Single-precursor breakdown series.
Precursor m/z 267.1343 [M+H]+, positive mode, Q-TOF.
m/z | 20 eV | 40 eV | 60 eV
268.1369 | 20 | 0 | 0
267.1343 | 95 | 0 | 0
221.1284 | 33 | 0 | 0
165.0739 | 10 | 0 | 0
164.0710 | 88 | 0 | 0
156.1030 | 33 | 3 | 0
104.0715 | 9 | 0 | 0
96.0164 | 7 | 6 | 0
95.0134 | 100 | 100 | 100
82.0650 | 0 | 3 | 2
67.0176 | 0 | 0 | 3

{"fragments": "221.1284 C12H17N2O2+; 164.0710 C9H10NO2+; 156.1030 C8H14NO2+; 95.0134 C5H3O2+", "formula": "C13H18N2O4", "smiles": "CCN(CC(=O)O)C1CC(NC(=O)c2ccoc2)C1"}
